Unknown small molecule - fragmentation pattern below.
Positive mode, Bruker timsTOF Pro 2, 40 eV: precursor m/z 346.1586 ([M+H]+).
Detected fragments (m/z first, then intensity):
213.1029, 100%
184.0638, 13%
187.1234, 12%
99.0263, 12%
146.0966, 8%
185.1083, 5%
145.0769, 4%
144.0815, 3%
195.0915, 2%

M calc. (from [M+H]+): 346.1586 - 1.0073 = 345.1513 Da
Elemental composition C18H23N3O2S (+0.7 ppm, RDBE 9), picked from 57 formulas within 10 ppm.
Annotated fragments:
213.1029 C13H13N2O+, loss of C5H11NOS
187.1234 C12H15N2+, loss of C6H9NO2S
185.1083 C12H13N2+, loss of C6H11NO2S
184.0638 C11H8N2O+, loss of C7H16NOS
99.0263 C5H7S+, loss of C13H17N3O2
Substructures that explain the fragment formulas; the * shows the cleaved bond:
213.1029 *C(=O)c1cnn(-c2ccccc2)c1CCC
187.1234 *c1cnn(-c2ccccc2)c1CCC
185.1083 *c1cnn(-c2ccccc2)c1CCC
184.0638 *Cc1c(C(*)=O)cnn1-c1ccccc1
Structure: CCCc1c(C(=O)NCC2(O)CCSC2)cnn1-c1ccccc1 (C18H23N3O2S).
